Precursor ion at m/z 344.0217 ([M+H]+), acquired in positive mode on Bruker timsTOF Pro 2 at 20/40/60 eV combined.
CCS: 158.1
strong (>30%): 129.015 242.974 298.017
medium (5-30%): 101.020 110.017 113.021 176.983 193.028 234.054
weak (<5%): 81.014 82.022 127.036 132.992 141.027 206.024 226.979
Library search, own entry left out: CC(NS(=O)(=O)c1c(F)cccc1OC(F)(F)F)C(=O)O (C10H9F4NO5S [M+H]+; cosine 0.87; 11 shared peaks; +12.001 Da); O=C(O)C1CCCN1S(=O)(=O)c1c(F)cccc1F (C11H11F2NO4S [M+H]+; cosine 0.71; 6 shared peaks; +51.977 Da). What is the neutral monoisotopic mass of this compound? 343.0138. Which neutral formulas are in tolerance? C11H16Cl2FN3S2 (-0.7 ppm), C10H10N5O5PS (+1.2 ppm), C11H9F4NO5S (+1.9 ppm), C9H12ClFN3O6P (+2.3 ppm), C12H10F5NOS2 (+5.9 ppm); 111 CHNOPSFCl formulas within 10 ppm. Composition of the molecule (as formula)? C11H9F4NO5S. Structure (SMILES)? c1ccc(OC(F)(F)F)c(S(=O)(=O)N2CCC2C(=O)O)c1F.
